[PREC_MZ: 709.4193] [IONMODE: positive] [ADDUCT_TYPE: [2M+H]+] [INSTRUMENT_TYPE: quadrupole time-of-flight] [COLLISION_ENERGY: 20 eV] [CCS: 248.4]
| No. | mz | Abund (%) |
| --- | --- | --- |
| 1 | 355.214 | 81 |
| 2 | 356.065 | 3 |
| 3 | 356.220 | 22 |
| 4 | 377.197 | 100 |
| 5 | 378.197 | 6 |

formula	C20H26N4O2
fragments	355.214 C20H27N4O2+
